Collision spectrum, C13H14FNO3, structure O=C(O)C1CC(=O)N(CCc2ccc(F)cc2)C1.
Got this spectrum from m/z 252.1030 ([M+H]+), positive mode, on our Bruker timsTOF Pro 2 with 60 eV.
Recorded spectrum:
mid-size peaks at m/z 95.0294 97.0454 101.0389 102.0468 121.0458 123.0611.
big peaks at m/z 77.0395 103.0548.
